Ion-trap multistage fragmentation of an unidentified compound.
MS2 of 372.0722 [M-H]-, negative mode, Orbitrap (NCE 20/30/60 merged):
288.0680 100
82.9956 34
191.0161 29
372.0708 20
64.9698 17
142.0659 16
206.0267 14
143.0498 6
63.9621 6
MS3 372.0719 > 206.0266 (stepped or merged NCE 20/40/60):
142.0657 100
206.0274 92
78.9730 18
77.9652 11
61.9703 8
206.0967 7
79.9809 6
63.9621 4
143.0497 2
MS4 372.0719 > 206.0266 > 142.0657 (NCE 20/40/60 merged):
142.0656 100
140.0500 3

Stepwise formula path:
C19H18NO3S2- -(C9H10OS)-> C10H8NO2S-
Formula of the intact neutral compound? C19H19NO3S2. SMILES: O=S(=O)(NCC(O)(c1cccs1)C1CC1)c1cccc2ccccc12. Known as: N-(2-cyclopropyl-2-hydroxy-2-(thiophen-2-yl)ethyl)naphthalene-1-sulfonamide.
